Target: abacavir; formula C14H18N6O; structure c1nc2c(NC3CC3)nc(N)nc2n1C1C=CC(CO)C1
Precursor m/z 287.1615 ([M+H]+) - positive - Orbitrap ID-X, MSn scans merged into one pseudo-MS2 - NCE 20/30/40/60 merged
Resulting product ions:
58.0650 / 8
79.0539 / 10
107.0351 / 9
108.0429 / 9
109.0507 / 8
134.0460 / 20
149.0820 / 4
150.0647 / 26
164.0929 / 3
174.0773 / 16
191.1038 / 100
287.1615 / 22
